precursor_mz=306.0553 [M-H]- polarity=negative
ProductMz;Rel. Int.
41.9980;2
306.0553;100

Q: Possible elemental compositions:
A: C13H13N3O4S (-0.3 ppm), C11H15FNO6P (+1.5 ppm), C13H19ClFNS2 (-1.9 ppm), C15H14ClNO4 (+4.7 ppm); 30 CHNOPSFCl formulas within 5 ppm
Q: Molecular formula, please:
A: C13H13N3O4S
Q: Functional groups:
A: sulfonamide; benzene ring; pyrimidine
Q: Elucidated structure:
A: C1c2ccccc2CCN1S(=O)(=O)c1c[nH]c(=O)[nH]c1=O
Q: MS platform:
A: Orbitrap ID-X
Q: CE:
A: 20% (normalized)
